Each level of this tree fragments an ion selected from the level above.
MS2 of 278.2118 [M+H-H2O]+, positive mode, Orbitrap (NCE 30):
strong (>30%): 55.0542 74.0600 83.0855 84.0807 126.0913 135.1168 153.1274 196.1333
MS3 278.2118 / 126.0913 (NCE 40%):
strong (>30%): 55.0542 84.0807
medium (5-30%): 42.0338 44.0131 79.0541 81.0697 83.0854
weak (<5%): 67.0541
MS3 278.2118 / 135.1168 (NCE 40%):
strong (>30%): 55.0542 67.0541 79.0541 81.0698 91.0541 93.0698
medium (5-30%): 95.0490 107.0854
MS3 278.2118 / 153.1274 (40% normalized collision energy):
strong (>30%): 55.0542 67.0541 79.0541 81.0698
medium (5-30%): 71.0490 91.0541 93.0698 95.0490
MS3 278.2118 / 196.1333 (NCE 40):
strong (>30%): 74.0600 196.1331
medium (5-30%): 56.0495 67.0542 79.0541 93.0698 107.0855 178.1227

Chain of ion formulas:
C17H28NO2+, minus C10H16O gives C7H12NO+
C17H28NO2+, minus C7H13NO2 gives C10H15+
C17H28NO2+, minus C7H11NO gives C10H17O+
C17H28NO2+, minus C6H10 gives C11H18NO2+
Question: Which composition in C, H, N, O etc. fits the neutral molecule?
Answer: C17H29NO3
Question: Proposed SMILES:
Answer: CC(O)(CC(=O)NC1CCOC2(CCCCC2)C1)C1CC1
